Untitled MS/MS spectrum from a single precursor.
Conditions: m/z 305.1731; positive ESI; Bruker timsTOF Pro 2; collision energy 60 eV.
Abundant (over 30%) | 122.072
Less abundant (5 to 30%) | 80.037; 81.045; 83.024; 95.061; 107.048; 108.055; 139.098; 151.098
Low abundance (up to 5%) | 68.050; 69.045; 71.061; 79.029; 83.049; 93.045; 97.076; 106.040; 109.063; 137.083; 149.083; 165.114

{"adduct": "[M+H]+", "formula": "C14H20N6O2", "smiles": "Cc1noc(C2OCCC2CNc2ccnc(N(C)C)n2)n1"}
